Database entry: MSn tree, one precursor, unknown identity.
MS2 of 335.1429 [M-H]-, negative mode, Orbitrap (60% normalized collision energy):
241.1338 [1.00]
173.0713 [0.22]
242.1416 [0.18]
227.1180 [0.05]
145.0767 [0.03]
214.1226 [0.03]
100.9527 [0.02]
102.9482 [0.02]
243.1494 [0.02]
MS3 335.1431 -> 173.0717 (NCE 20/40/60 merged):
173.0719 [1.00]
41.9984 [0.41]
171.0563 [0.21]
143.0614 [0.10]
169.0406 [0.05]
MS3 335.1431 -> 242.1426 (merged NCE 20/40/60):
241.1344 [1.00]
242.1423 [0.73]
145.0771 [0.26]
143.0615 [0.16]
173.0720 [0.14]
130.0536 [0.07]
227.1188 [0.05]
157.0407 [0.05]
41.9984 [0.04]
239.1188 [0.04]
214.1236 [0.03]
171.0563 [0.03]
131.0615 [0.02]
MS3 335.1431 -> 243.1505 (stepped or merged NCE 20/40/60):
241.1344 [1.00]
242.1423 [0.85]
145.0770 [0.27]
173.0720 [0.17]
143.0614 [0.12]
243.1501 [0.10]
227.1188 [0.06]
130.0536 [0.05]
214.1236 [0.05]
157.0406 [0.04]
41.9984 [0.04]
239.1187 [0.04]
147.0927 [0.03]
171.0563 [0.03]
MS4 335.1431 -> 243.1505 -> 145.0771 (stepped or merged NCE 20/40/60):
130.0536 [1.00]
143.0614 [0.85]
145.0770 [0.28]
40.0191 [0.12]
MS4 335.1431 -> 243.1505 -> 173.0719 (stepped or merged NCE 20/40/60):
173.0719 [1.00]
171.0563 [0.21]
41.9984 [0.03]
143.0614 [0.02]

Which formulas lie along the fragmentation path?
C17H23N2O3S- -(C7H14O2S)-> C10H9N2O-
C17H23N2O3S- -(C2H5O2S)-> C15H18N2O-
C17H23N2O3S- -(C2H4O2S)-> C15H19N2O- -(C6H10O)-> C9H9N2-
C17H23N2O3S- -(C2H4O2S)-> C15H19N2O- -(C5H10)-> C10H9N2O-
Formula: C17H24N2O3S
Smiles: CCS(=O)(=O)N1CCCc2ccc(NC(=O)C3CCCC3)cc21
